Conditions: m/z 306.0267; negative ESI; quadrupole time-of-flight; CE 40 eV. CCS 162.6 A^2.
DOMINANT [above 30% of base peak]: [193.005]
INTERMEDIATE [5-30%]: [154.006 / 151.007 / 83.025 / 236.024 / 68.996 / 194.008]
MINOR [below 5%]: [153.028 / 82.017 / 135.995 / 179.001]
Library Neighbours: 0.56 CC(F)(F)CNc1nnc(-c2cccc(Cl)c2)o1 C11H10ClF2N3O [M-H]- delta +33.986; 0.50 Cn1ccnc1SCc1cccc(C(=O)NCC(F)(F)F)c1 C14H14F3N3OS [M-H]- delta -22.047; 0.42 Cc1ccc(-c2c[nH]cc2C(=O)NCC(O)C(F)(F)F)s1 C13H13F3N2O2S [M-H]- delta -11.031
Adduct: [M-H]-
Neutral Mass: 307.0335
Formula: C11H9ClF3N3O2
Precursor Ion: C11H8ClF3N3O2-
Fragments: 154.006 C5HFN3O2-, 151.007 C7H4ClN2-, 83.025 C3H3N2O-
Smiles: OC(CNc1nnc(-c2cccc(Cl)c2)o1)C(F)(F)F
